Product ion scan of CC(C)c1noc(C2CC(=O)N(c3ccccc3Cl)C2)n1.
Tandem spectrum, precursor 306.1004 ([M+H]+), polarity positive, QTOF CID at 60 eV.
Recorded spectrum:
30-100%: [140.0265, 130.0654, 111.0001, 77.0391, 138.0109]
5-30%: [139.0087, 104.0500, 117.0577, 105.0577, 75.0236]
0-5%: [166.0420, 125.0157, 164.0267, 126.0111, 151.0187, 194.0376, 99.0000, 103.0548, 74.0155, 113.0152]
CCS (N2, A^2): 170.9
